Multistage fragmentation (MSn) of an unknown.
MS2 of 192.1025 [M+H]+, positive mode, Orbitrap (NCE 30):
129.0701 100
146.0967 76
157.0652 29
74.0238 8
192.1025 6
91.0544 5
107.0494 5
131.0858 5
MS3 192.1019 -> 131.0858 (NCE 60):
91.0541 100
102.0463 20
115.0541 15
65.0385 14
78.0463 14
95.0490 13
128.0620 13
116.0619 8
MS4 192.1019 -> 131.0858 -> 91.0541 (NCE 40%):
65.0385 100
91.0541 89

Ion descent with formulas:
C11H14NO2+ -(CH3NO2)-> C10H11+ -(C3H4)-> C7H7+
1. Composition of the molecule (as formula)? C11H13NO2
2. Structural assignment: O=C(O)C1CCC(c2ccccc2)N1
